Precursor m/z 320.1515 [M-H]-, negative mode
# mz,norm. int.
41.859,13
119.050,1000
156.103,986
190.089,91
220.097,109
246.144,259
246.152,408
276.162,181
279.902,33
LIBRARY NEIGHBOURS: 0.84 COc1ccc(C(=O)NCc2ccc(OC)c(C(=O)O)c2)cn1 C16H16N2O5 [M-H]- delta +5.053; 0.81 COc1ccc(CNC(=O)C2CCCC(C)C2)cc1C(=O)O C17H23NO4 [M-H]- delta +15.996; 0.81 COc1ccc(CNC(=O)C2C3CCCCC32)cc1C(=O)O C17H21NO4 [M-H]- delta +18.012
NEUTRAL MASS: 321.1576
FORMULA: C17H23NO5
FRAGMENTS: 276.162 C16H22NO3-, 246.152 C15H20NO2-, 220.097 C12H14NO3-, 156.103 C8H14NO2-, 119.050 C8H7O-
SMILES: COc1ccc(CNC(=O)CCC2CCCCO2)cc1C(=O)O
INSTRUMENT: Bruker timsTOF Pro 2
COLLISION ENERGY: 20/40/60 eV combined
CCS: 184.7
